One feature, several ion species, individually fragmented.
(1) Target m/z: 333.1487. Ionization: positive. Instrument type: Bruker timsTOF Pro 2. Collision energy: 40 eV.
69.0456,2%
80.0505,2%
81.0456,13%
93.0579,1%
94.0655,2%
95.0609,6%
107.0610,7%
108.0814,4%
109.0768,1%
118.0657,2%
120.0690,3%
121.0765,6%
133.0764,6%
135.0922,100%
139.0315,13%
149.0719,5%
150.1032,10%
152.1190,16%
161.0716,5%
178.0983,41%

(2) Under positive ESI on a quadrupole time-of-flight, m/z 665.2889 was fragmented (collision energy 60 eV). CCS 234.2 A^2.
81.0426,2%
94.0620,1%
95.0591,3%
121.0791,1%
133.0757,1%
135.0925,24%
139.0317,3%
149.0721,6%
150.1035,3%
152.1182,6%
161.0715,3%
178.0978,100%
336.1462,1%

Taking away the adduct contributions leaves 332.1414 from 333.1487 as [M+H]+, 332.1408 from 665.2889 as [2M+H]+.
What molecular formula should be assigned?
C17H21ClN4O
Label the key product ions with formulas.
from the [2M+H]+ precursor, 178.0978 C9H12N3O+; 152.1182 C8H14N3+; 150.1035 C8H12N3+; 135.0925 C8H11N2+
In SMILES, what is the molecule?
Cc1ccc(Cl)cc1CNC(=O)N1CCC(c2ccn[nH]2)CC1
